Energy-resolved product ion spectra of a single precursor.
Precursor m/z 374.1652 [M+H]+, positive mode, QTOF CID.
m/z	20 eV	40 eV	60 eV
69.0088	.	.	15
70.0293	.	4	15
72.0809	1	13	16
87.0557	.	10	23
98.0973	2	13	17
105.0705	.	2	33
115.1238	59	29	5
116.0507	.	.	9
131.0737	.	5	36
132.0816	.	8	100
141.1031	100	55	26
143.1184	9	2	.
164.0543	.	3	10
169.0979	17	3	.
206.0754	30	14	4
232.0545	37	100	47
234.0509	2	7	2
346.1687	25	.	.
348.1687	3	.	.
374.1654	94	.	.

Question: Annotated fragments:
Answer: 346.1687 C17H24N5OS+, 232.0545 C11H10N3OS+, 206.0754 C10H12N3S+, 169.0979 C8H13N2O2+, 141.1031 C7H13N2O+, 115.1238 C6H15N2+, 105.0705 C8H9+, 98.0973 C6H12N+
Question: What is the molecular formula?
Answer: C18H23N5O2S
Question: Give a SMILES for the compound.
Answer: Cc1cc(C)cc(-c2nnc(NC(=O)N3CCNC(=O)C3C(C)C)s2)c1
